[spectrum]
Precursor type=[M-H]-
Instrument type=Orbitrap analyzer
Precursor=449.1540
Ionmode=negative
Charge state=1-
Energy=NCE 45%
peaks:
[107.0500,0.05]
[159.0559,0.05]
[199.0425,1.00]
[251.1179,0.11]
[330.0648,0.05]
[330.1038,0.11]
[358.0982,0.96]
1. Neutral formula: C25H26N2O4S
2. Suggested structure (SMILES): CCOc1ccc(C)cc1S(=O)(=O)Nc1ccc2c(c1)CCC(=O)N2Cc1ccccc1
